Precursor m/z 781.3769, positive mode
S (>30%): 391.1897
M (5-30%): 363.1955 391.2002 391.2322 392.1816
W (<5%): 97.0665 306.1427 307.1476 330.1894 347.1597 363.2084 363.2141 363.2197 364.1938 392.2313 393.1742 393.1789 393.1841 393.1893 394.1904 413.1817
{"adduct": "[2M+H]+", "neutral_mass": "390.1838", "formula": "C18H26N6O2S", "smiles": "CCC1C(=O)NCCN1c1nc2c(c(N3CCNC(=O)C3CC)n1)SCC2", "instrument": "Bruker timsTOF Pro 2", "collision_energy": "stepped 20/40/60 eV", "ccs": "279.7"}
